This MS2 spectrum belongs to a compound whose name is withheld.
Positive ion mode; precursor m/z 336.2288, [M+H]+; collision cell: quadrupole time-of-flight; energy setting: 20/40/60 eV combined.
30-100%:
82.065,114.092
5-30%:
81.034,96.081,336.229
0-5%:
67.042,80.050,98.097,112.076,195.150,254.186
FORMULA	C18H29N3O3
SMILES	COC1CC(C(=O)N(Cc2ccco2)C2CCN(C)CC2)N(C)C1
NAME	(2S,4S)-N-[(furan-2-yl)methyl]-4-methoxy-1-methyl-N-(1-methylpiperidin-4-yl)pyrrolidine-2-carboxamide
